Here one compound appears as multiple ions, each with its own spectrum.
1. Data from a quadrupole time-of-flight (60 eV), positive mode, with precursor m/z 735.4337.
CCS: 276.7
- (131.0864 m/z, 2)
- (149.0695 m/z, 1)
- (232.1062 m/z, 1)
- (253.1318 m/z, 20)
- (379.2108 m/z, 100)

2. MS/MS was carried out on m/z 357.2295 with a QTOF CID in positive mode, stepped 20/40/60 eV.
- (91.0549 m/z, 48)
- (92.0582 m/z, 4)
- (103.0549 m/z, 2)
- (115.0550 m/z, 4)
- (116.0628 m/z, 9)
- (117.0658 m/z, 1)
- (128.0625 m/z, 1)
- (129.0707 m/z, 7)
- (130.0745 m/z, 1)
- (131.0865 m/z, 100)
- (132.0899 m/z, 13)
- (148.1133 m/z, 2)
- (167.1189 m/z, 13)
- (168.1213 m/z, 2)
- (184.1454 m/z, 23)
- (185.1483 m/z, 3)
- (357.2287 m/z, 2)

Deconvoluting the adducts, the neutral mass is 356.2222 from 735.4337 as [2M+Na]+; 356.2222 from 357.2295 as [M+H]+.
Candidate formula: C20H28N4O2. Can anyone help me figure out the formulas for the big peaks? from the [2M+Na]+ precursor, 379.2108 C20H28N4NaO2+, 253.1318 C14H18N2NaO+. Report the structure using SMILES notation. CC(C)(C)c1nc(C(C)(C)NC(=O)NC(c2ccccc2)C2CC2)no1. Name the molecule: 3-[2-(5-tert-butyl-1,2,4-oxadiazol-3-yl)propan-2-yl]-1-[cyclopropyl(phenyl)methyl]urea.
